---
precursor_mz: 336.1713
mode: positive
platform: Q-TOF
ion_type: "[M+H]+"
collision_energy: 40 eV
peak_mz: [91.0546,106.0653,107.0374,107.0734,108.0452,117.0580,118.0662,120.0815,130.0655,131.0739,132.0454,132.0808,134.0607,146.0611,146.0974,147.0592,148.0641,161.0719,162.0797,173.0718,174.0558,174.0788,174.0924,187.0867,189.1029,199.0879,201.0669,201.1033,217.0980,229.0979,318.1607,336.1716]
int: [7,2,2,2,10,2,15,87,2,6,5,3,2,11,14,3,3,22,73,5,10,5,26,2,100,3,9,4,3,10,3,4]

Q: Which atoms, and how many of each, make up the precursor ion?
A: C20H22N3O2+
Q: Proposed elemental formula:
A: C20H21N3O2
Q: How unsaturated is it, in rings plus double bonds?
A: 12
Q: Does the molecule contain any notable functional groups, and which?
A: lactam; aniline nitrogen; benzene ring
Q: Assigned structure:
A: CCc1nc2cc(NC3CCN(c4ccc(C)cc4)C3=O)ccc2o1
